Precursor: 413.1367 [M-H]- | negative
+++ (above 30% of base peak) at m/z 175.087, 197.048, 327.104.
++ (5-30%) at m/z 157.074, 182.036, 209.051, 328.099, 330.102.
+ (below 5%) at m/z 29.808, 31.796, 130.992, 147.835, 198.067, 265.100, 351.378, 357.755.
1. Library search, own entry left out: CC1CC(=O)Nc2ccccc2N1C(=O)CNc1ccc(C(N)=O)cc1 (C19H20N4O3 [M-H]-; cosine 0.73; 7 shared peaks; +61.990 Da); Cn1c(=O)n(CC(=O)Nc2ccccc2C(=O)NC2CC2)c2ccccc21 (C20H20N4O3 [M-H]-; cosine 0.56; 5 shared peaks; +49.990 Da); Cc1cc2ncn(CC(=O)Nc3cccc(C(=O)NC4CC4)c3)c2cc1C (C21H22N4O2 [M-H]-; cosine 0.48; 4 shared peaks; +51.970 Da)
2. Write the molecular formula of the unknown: C21H23ClN4O3
3. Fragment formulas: 330.102 C17H17ClN3O2-; 327.104 C17H16ClN4O-; 209.051 C10H10ClN2O-; 197.048 C9H10ClN2O-; 175.087 C10H11N2O-
4. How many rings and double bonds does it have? 12
5. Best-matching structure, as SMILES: CCNC(=O)c1ccc(Cl)cc1NCC(=O)N1c2ccccc2NC(=O)CC1C
6. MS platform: Bruker timsTOF Pro 2
7. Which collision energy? 40 eV
8. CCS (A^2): 196.1
